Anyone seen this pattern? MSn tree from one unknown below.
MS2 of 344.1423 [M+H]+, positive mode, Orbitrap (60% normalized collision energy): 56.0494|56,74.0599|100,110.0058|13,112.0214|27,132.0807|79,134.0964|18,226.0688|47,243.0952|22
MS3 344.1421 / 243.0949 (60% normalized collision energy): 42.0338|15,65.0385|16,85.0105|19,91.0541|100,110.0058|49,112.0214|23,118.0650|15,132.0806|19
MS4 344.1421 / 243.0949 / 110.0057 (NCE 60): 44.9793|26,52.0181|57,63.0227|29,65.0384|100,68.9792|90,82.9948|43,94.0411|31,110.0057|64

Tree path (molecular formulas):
C18H22N3O2S+, minus C4H7NO2 gives C14H15N2S+, minus C9H11N gives C5H4NS+
Q: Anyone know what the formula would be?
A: C18H21N3O2S
Q: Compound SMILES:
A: C1(c2ccc(C)cc2)=NN(C(=O)CNCCO)C(c2cccs2)C1
